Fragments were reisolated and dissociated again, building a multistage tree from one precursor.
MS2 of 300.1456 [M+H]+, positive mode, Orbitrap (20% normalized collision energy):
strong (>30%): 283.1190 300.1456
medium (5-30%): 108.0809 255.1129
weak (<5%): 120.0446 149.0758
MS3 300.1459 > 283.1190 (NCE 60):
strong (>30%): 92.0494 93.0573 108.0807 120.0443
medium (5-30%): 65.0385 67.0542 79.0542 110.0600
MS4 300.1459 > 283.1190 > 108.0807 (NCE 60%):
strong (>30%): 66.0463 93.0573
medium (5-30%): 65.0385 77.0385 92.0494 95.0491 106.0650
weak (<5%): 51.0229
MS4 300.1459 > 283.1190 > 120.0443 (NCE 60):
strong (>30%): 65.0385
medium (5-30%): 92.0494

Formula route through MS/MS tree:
C15H18N5O2+ -(H3N)-> C15H15N4O2+ -(C8H9N3O)-> C7H6NO+
formula: C15H17N5O2
smiles: C1Cc2nnn(C)c2CC1C(=O)Nc1ccc(C(N)=O)cc1
